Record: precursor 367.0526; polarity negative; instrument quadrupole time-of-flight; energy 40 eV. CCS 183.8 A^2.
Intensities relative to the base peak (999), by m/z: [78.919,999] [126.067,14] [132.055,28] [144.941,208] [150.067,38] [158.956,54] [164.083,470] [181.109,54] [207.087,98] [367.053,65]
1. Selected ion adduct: [M-H]-
2. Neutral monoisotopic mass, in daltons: 368.0596
3. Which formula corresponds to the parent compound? C13H17BrN6O2
4. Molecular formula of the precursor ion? C13H16BrN6O2-
5. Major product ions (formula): 164.083 C8H10N3O-, 144.941 C3H2BrN2-, 78.919 Br-
6. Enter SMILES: COCc1nc2n(n1)CC(NC(=O)Cn1cc(Br)cn1)CC2
